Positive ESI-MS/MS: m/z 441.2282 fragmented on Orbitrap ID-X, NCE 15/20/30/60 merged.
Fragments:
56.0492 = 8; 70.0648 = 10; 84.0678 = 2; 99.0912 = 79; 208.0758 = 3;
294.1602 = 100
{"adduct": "[M+H]+", "neutral_mass": "440.2212", "precursor_ion": "C27H29N4O2+", "fragments": "294.1602 C18H20N3O+; 99.0912 C5H11N2+; 70.0648 C4H8N+; 56.0492 C3H6N+", "formula": "C27H28N4O2", "rdbe": "16", "smiles": "O=C(NCCc1ccccc1)N1CCN(Cc2nc3cc(-c4ccccc4)ccc3o2)CC1", "name": "4-[(5-phenyl-1,3-benzoxazol-2-yl)methyl]-N-(2-phenylethyl)piperazine-1-carboxamide"}
